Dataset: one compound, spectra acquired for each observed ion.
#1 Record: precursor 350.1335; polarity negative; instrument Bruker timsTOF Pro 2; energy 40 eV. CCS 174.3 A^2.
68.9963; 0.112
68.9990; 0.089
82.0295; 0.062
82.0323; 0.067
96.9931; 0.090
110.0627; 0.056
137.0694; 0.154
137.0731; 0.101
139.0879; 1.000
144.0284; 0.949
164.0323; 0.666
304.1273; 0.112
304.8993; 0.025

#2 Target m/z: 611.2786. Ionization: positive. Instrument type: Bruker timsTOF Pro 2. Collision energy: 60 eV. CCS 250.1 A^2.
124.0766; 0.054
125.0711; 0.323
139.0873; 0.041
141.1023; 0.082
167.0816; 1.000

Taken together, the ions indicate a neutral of 305.1353 from 350.1335 as [M+HCOO]-, 305.1357 from 611.2786 as [2M+H]+.
FORMULA: C13H18F3N3O2
FRAGMENTS: from the [M+HCOO]- precursor, 304.1273 C13H17F3N3O2-; 139.0879 C7H11N2O-; 82.0295 C4H4NO-; 68.9963 CF3-
SMILES: C1CC1C(NC(=O)N1CCN2C(=O)CCC2C1)C(F)(F)F
